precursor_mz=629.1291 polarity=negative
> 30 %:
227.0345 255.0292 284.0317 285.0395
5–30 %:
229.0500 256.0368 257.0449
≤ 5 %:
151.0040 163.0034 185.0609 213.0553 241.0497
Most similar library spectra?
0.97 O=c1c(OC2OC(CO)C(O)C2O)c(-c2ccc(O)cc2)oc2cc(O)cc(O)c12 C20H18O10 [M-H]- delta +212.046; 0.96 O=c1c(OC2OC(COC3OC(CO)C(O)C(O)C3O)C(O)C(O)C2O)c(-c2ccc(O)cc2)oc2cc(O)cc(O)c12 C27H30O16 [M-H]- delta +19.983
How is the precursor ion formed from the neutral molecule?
[M+Cl]-
Candidate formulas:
C27H32FN2O8PS (-0.7 ppm), C20H35F5O10S2 (+0.9 ppm), C17H28F6N4O12 (-1.8 ppm), C27H30O15 (+2.1 ppm); 447 CHNOPSFCl formulas within 5 ppm
Q: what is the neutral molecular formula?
C27H30O15
What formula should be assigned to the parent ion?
C27H30ClO15-
Which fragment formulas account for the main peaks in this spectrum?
285.0395 C15H9O6-; 284.0317 C15H8O6-; 257.0449 C14H9O5-; 256.0368 C14H8O5-; 255.0292 C14H7O5-
Which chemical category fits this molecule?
Flavonoids / Flavonoid glycosides
Anyone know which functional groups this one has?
phenol, alcohol, glycoside, benzene ring
What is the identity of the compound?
Nicotiflorin
Which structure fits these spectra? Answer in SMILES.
CC1OC(OCC2OC(Oc3c(-c4ccc(O)cc4)oc4cc(O)cc(O)c4c3=O)C(O)C(O)C2O)C(O)C(O)C1O
Instrument:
Orbitrap ID-X
Energy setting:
NCE 60%
